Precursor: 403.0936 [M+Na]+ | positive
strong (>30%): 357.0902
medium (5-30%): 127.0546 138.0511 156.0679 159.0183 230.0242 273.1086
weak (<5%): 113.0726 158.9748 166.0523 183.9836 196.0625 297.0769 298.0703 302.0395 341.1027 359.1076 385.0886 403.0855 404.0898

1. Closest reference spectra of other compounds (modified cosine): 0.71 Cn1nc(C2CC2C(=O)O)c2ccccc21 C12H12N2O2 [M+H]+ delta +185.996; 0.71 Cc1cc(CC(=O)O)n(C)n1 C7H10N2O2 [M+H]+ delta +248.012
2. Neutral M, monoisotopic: 380.1042
3. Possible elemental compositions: C17H20N2O6S (+0.5 ppm), C25H16O4 (-1.3 ppm), C11H25ClN2O8S (+6.2 ppm); 160 CHNOPSFCl formulas within 10 ppm
4. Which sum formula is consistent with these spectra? C17H20N2O6S
5. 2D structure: CC(O)(CNC(=O)CCNS(=O)(=O)c1ccc2ccccc2c1)C(=O)O
6. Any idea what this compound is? 2-hydroxy-2-methyl-3-[3-(naphthalene-2-sulfonamido)propanamido]propanoic acid
7. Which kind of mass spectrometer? Bruker timsTOF Pro 2
8. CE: 40 eV
9. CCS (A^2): 188.0
